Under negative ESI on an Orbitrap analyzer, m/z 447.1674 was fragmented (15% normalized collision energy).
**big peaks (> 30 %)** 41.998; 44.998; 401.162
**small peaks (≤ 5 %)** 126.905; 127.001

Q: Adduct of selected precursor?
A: [M+HCOO]-
Q: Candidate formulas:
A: C23H22N4O3 (0.0 ppm), C16H27F4N2O3P (-0.9 ppm), C16H32Cl2N2O5 (+0.9 ppm), C17H27ClF4N2O2 (-1.3 ppm), C10H24ClF5N8O (+2.5 ppm); 62 CHNOPSFCl formulas within 5 ppm
Q: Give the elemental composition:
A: C23H22N4O3
Q: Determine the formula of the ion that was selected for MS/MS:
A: C24H23N4O5-
Q: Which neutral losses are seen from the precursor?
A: CH2O2 (formic acid from the adduct) to 401.162
Q: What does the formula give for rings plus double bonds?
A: 15
Q: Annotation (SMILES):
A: NC(=O)c1cc(C(=O)N2CCOC3(CCc4ccccc43)C2)nn1-c1ccccc1
